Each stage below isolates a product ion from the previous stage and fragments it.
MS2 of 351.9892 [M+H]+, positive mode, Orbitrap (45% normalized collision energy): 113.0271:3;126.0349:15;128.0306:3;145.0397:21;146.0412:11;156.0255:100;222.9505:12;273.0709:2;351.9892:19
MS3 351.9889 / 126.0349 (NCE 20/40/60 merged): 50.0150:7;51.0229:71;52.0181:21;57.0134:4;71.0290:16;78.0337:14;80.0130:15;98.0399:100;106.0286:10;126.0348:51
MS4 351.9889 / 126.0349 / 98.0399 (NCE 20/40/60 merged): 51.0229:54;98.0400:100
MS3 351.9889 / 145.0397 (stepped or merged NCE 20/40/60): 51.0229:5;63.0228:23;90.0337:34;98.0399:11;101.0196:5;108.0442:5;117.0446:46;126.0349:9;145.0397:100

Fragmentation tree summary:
C14H9BrF2N3O+, minus C6H4BrF2N gives C8H5N2O+
Question: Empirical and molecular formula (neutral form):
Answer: C14H8BrF2N3O
Question: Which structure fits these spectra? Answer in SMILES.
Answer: Nc1ccc(F)c(C(=O)c2c[nH]c3ncc(Br)cc23)c1F
